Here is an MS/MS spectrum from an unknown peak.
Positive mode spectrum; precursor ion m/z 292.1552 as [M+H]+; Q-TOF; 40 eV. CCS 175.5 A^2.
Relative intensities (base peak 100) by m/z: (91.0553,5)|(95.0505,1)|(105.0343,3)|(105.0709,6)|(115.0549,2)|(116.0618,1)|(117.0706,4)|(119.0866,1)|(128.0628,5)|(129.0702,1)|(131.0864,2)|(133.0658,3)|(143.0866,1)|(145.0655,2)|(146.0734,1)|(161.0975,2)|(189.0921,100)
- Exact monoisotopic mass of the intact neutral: 291.1471
- Deduce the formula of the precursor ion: C16H22NO4+
- Assign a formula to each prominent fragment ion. 189.0921 C12H13O2+; 105.0709 C8H9+; 91.0553 C7H7+
- Peak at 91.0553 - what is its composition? C7H7+
- Loss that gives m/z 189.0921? C4H9NO2
- Formula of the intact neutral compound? C16H21NO4
- Functional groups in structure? carboxylic acid; amide; benzene ring
- SMILES: CC(CC(=O)O)NC(=O)c1ccc(C2CCOCC2)cc1
